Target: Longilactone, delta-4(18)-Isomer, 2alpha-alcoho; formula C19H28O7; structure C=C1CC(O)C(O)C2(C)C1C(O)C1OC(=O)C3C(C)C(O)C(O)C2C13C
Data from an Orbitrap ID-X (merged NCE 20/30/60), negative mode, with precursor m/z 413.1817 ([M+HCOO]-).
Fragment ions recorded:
44.998;30 CHO2-
73.029;5 C3H5O2-
97.029;6 C5H5O2-
331.153;15 C19H23O5-
349.163;11 C19H25O6-
365.158;22
367.174;100 C19H27O7-
413.179;5
